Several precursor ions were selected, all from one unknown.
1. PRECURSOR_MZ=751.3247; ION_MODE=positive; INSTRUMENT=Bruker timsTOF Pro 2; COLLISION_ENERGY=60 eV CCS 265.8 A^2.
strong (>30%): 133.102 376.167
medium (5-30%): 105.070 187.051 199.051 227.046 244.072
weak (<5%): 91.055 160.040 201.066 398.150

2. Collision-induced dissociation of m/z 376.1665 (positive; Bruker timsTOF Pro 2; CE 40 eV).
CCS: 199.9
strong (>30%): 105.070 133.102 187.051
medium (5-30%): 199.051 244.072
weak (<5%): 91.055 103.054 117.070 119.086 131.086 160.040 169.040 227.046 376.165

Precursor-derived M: 375.1587 from 751.3247 as [2M+H]+; 375.1592 from 376.1665 as [M+H]+.
formula	C22H21N3O3
fragments	from the [2M+H]+ precursor, 376.167 C22H22N3O3+; 244.072 C12H10N3O3+; 227.046 C12H7N2O3+; 187.051 C10H7N2O2+; 133.102 C10H13+
smiles	CCc1ccc(C(C)NC(=O)Cn2cnc3c(oc4ccccc43)c2=O)cc1
